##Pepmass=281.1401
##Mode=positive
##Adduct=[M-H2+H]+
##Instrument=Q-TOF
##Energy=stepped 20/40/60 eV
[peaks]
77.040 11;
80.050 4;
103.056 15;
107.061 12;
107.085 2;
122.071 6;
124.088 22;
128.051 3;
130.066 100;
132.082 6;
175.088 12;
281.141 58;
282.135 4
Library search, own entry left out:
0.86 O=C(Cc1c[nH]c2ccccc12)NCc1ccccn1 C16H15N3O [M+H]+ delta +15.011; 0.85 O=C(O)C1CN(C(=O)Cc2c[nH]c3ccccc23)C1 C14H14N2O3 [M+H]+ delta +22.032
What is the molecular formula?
C16H18N4O
Major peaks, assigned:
175.088 C10H11N2O+; 132.082 C9H10N+; 130.066 C9H8N+; 124.088 C6H10N3+; 122.071 C6H8N3+; 107.061 C6H7N2+; 103.056 C8H7+; 77.040 C6H5+
List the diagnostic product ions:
77.040 = phenyl
Propose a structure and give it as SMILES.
N1Cc2ccccc2CC1C(=O)N1CCc2[nH]ncc2C1
